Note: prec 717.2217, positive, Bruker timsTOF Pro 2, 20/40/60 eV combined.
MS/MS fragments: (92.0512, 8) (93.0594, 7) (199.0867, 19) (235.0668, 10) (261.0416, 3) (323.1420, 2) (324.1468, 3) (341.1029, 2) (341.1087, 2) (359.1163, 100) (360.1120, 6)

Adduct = [2M+H]+
Neutral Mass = 358.1084
Formula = C19H19ClN2O3
Smiles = c1c(NC(=O)C2CC3CCC2O3)ccc(OCc2cccnc2)c1Cl
